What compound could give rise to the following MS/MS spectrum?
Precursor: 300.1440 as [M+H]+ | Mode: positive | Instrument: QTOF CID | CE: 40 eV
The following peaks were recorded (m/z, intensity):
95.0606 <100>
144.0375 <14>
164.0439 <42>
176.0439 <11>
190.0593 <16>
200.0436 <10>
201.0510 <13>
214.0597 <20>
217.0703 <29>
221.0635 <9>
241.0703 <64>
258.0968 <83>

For [M+H]+ the neutral molecule weighs 300.1440 - 1.0073 = 299.1367.
24 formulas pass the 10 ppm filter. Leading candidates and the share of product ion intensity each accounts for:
C8H22FN7S2 +1.7 ppm, 73%
C13H16F3N5 +3.2 ppm, 95%
C10H23ClFN5S +6.9 ppm, 69%
C10H17N7O4 +8.4 ppm, 84%
C8H19F2N7OS +9.2 ppm, 72%
Fragment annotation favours C13H16F3N5, with a +3.2 ppm error and RDBE of 7.
Fragments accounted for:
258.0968 C10H11F3N5+, loss of propene (C3H6)
241.0703 C10H8F3N4+, loss of C3H9N
221.0635 C10H7F2N4+, loss of C3H10FN
164.0439 C5H5F3N3+, loss of C8H12N2
144.0375 C5H4F2N3+, loss of C8H13FN2
95.0606 C5H7N2+, loss of C8H10F3N3
Rough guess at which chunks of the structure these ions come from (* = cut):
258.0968 *n1nc(C)c(Nc2nccc(C(F)(F)F)n2)c1C
164.0439 *Nc1nccc(C(F)(F)F)n1
95.0606 *c1c(C)nn(*)c1C
Identity: N-[3,5-dimethyl-1-(propan-2-yl)-1H-pyrazol-4-yl]-4-(trifluoromethyl)pyrimidin-2-amine, C13H16F3N5, structure n1c(C)c(Nc2nccc(C(F)(F)F)n2)c(C)n1C(C)C.
